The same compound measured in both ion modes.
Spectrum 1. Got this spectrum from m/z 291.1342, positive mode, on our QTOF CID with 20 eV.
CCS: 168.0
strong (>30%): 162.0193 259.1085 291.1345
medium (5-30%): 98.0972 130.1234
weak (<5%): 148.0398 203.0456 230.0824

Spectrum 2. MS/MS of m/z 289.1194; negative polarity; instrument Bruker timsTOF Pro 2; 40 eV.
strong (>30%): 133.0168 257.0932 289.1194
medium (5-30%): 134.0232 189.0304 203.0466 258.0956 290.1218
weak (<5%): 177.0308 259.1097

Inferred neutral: 290.1269 from 291.1342 as [M+H]+; 290.1267 from 289.1194 as [M-H]-
Formula: C15H18N2O4
Fragments: from the [M-H]- precursor, 257.0932 C14H13N2O3-; 203.0466 C10H7N2O3-; 189.0304 C9H5N2O3-; 177.0308 C8H5N2O3-; 133.0168 C7H3NO2-
Name: 5-(4-methoxyazepane-1-carbonyl)-2,3-dihydro-1,3-benzoxazol-2-one
Smiles: COC1CCCN(C(=O)c2ccc3oc(=O)[nH]c3c2)CC1
